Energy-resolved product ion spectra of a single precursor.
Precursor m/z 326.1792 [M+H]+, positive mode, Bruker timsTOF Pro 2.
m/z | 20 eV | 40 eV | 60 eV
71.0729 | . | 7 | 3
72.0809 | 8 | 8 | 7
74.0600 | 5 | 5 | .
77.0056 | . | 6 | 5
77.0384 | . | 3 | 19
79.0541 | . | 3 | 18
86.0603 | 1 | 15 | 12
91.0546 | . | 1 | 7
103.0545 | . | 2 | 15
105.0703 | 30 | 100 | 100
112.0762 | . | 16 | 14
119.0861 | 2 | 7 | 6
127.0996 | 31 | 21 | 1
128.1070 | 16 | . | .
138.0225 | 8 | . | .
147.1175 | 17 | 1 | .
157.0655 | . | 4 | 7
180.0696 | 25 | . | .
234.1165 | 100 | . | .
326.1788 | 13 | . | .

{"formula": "C17H27NO3S", "smiles": "Cc1ccccc1C(C)(C)CNC(=O)C(C)S(=O)(=O)C(C)C"}
